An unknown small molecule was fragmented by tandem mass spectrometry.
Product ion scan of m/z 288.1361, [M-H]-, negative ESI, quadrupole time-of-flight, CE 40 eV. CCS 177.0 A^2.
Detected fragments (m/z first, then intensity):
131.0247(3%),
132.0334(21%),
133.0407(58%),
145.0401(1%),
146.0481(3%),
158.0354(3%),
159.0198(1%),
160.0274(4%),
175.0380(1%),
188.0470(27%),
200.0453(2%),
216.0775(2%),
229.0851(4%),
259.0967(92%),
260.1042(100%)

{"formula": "C15H19N3O3", "smiles": "O(CC)c1nc2ccc(C(=O)NCC3CCCO3)cc2[nH]1", "name": "2-ethoxy-N-[(oxolan-2-yl)methyl]-1H-1,3-benzodiazole-5-carboxamide"}
